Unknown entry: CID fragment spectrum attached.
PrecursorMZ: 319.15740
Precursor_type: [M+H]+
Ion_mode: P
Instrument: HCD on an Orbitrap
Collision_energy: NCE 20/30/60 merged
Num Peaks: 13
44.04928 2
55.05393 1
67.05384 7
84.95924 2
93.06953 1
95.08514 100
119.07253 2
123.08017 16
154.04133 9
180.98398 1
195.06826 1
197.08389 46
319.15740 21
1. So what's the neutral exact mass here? 318.1499
2. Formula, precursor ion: C18H24ClN2O+
3. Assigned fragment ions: 197.08389 C10H14ClN2+; 123.08017 C8H11O+; 95.08514 C7H11+
4. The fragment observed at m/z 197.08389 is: C10H14ClN2+
5. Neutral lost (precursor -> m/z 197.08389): C8H10O
6. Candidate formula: C18H23ClN2O
7. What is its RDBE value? 8
8. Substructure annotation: amide; aniline nitrogen; benzene ring; piperazine; aryl chloride
9. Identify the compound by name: 1-(bicyclo[2.2.1]hept-2-ylcarbonyl)-4-(3-chlorophenyl)piperazine
10. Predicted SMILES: O=C(C1CC2CCC1C2)N1CCN(c2cccc(Cl)c2)CC1
